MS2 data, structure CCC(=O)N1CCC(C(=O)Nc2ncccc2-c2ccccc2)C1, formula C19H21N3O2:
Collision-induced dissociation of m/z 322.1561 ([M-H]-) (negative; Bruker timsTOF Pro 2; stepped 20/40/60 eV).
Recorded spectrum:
S [over 30%]: 169.078 [C11H9N2-], 266.130 [C16H16N3O-], 322.156 [C19H20N3O2-]
M [5 to 30%]: 167.062 [C11H7N2-]
W [up to 5%]: 72.047 [C3H6NO-], 249.104 [C16H13N2O-]
CCS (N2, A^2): 180.7
